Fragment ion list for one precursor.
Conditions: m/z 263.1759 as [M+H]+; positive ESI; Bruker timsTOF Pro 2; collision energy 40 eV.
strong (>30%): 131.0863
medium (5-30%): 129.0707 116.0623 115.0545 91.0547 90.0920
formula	C15H22N2O2
groups	alcohol, urea, benzene ring
smiles	C(CC)(CO)NC(=O)NC1CCc2c(C)cccc21
